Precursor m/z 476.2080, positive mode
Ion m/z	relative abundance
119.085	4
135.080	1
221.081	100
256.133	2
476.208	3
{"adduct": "[M+H]+", "candidate_formulas": "C20H27FN9O2P (-0.4 ppm), C19H36Cl2FN3O5 (-1.9 ppm), C28H29NO6 (+2.6 ppm); 99 CHNOPSFCl formulas within 5 ppm", "formula": "C28H29NO6", "fragments": "221.081 C12H13O4+, 119.085 C9H11+", "smiles": "COc1cc(C=Cc2ccc(NC(=O)C=Cc3cc(OC)c(OC)c(OC)c3)cc2)cc(OC)c1", "name": "STAT3-IN-1", "instrument": "Orbitrap ID-X", "collision_energy": "NCE 20"}
